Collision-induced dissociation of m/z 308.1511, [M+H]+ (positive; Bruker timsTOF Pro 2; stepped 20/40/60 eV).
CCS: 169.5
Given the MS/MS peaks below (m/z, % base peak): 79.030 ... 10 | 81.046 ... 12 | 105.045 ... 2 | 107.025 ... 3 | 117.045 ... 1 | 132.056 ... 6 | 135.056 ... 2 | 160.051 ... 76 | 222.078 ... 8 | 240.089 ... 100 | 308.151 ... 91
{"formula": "C17H17N5O", "smiles": "O=C(Nc1nc2ccccc2n1C1CCCC1)c1cnccn1"}
